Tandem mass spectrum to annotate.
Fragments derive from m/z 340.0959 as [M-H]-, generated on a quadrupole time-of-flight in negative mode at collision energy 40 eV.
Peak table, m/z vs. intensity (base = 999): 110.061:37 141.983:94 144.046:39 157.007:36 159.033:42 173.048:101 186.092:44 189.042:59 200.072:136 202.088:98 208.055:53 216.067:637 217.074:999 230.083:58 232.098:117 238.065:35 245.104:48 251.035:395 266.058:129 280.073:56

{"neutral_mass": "341.1030", "precursor_ion": "C16H19ClNO5-", "fragments": "266.058 C13H13ClNO3-; 232.098 C13H14NO3-; 217.074 C12H11NO3-; 216.067 C12H10NO3-; 202.088 C12H12NO2-; 200.072 C12H10NO2-; 189.042 C10H7NO3-; 173.048 C10H7NO2-", "neutral_losses": "C3H6O2 (C3H6O2 (methyl acetate or propionic acid)) to 266.058", "formula": "C16H20ClNO5", "rdbe": "7", "groups": "carboxylic acid, amide, methoxy, benzene ring, piperidine, aryl chloride", "smiles": "CCOc1c(Cl)cc(C(=O)N2CCCCC2C(=O)O)cc1OC"}
